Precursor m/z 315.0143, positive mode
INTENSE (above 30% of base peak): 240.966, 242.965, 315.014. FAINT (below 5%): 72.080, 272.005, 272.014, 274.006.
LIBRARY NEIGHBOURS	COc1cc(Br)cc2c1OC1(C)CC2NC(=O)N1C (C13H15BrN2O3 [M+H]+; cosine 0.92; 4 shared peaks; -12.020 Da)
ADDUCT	[M+H]+
FORMULA	C12H12BrFN2O2
FRAGMENTS	240.966 C10H7BrFO+
SMILES	CN1C(=O)NC2CC1(C)Oc1c(F)cc(Br)cc12
NAME	4-bromo-6-fluoro-9,10-dimethyl-8-oxa-10,12-diazatricyclo[7.3.1.0,2,7]trideca-2,4,6-trien-11-one
INSTRUMENT	Bruker timsTOF Pro 2
COLLISION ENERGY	20 eV
CCS	159.7
